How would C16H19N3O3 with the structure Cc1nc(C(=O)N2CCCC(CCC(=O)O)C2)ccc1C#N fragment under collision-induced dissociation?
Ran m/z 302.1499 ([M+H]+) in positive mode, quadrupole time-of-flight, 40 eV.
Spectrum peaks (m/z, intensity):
strong (>30%): 117.045
medium (5-30%): 240.113 145.040 90.034
weak (<5%): 96.081
CCS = 170.1
